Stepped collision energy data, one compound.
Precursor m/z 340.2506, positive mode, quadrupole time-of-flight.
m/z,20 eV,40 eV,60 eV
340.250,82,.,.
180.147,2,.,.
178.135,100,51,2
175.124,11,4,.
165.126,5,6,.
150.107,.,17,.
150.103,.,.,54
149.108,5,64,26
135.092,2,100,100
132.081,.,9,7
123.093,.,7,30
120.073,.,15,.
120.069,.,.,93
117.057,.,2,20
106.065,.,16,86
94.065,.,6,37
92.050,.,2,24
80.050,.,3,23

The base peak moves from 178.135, C10H16N3+, at the lowest energy to 135.092, C8H11N2+, at the highest.
ADDUCT	[M+H]+
FRAGMENTS	178.135 C10H16N3+, 175.124 C11H15N2+, 150.103 C8H12N3+, 149.108 C9H13N2+, 135.092 C8H11N2+, 123.093 C7H11N2+, 120.069 C7H8N2+, 117.057 C8H7N+
FORMULA	C20H29N5
SMILES	CN(Cc1ccnc(N(C)C)c1)CC1CCN(C)C1c1cccnc1
